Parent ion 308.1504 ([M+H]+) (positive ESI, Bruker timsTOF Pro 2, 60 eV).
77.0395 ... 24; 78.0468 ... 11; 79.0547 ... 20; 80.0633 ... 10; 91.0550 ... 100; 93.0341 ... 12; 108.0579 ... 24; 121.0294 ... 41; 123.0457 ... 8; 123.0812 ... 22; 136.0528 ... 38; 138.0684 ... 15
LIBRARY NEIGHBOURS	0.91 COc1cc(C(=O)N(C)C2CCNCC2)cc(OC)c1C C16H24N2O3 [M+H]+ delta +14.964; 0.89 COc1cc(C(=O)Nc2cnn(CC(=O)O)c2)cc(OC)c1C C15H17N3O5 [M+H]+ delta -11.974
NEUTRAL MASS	307.1420
CANDIDATE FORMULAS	C9H21N7O3S (+1.5 ppm), C16H21NO5 (+3.7 ppm), C11H21F4NO4 (+8.0 ppm); 24 CHNOPSFCl formulas within 10 ppm
FORMULA	C16H21NO5
DIAGNOSTIC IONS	77.0395 = phenyl
SMILES	COc1cc(C(=O)NC(CC(=O)O)C2CC2)cc(OC)c1C
